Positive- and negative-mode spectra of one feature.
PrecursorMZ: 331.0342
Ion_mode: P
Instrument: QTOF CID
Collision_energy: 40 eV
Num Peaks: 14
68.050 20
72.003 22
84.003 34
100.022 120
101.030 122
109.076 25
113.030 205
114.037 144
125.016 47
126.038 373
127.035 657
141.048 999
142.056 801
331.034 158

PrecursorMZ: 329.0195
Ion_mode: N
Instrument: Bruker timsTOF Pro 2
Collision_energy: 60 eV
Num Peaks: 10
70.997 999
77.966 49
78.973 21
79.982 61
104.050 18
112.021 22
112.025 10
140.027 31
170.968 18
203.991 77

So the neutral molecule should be 330.0269 from 331.0342 as [M+H]+; 330.0268 from 329.0195 as [M-H]-.
Identify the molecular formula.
C13H15ClN2O2S2
Note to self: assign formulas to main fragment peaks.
from the [M-H]- precursor, 79.982 H2NO2S-; 77.966 NO2S-
Enter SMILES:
Cc1nc(C)c(CNS(=O)(=O)c2cc(Cl)ccc2C)s1
Which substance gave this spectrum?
5-chloro-N-[(2,4-dimethyl-1,3-thiazol-5-yl)methyl]-2-methylbenzene-1-sulfonamide
